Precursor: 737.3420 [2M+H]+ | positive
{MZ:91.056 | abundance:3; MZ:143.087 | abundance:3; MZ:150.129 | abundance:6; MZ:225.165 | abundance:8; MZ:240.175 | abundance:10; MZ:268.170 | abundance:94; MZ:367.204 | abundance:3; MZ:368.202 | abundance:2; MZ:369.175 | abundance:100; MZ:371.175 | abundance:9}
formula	C20H24N4OS
smiles	O=C(c1ccc(CSc2nnc[nH]2)cc1)N1CC2CC3CC(C2)CC1C3
name	4-{4-[(4H-1,2,4-triazol-3-ylsulfanyl)methyl]benzoyl}-4-azatricyclo[4.3.1.1,3,8]undecane
instrument	Bruker timsTOF Pro 2
collision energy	60 eV
ccs	282.3
